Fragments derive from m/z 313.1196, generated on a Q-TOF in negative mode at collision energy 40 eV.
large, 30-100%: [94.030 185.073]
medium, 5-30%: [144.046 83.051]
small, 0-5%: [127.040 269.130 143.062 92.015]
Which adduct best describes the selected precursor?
[M-H]-
Possible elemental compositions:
C17H18N2O4 (+0.7 ppm), C10H23FN4O2S2 (+7.1 ppm), C13H24ClFO5 (-8.8 ppm); 50 CHNOPSFCl formulas within 10 ppm
What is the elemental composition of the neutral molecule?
C17H18N2O4
Compound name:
2,2-dimethyl-3-{[3-(pyridin-4-yloxy)phenyl]carbamoyl}propanoic acid
Tentative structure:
CC(C)(CC(=O)Nc1cccc(Oc2ccncc2)c1)C(=O)O
